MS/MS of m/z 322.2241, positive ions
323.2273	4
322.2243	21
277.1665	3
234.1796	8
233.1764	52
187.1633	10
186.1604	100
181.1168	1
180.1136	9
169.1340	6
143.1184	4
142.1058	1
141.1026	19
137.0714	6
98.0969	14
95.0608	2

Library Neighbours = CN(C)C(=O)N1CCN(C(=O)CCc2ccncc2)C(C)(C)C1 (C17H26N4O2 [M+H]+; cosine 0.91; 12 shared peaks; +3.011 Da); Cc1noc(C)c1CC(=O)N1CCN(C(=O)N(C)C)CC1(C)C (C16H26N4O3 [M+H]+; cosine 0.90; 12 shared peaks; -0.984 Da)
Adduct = [M+H]+
Formula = C16H27N5O2
Precursor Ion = C16H28N5O2+
Groups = amide, urea, piperazine, pyrazole
Smiles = CN(C)C(=O)N1CCN(C(=O)CCc2cnn(C)c2)C(C)(C)C1
Name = N,N,3,3-tetramethyl-4-[3-(1-methyl-1H-pyrazol-4-yl)propanoyl]piperazine-1-carboxamide
Instrument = Bruker timsTOF Pro 2
Collision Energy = 20 eV
Ccs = 170.3
